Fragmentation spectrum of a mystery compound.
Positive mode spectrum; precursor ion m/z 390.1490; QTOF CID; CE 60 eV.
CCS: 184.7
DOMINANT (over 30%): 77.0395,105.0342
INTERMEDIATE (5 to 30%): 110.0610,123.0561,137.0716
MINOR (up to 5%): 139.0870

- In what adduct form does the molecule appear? [M+H]+
- Assigned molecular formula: C19H23N3O4S
- Which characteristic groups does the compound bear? amide, methoxy, sulfonamide, benzene ring, pyridine, piperidine
- Deduced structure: c1(CNS(=O)(=O)C2CCCN(C(=O)c3ccccc3)C2)ccnc(OC)c1
